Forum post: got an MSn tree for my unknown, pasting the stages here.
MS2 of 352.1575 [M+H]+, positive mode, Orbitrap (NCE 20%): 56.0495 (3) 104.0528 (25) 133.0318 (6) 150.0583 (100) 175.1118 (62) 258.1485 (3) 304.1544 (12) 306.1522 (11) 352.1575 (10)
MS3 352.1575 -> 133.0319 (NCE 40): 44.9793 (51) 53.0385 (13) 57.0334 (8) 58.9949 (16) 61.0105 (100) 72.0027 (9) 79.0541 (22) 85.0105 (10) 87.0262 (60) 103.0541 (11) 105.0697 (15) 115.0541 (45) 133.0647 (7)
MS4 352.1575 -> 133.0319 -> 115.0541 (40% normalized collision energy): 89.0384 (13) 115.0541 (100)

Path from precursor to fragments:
C18H26NO4S+ -(C13H17NO2)-> C5H9O2S+
formula: C18H25NO4S
class: Organic acids and derivatives / Carboxylic acids and derivatives
smiles: CSCCC(NC(=O)Cc1ccc2c(c1)CCC(C)(C)O2)C(=O)O
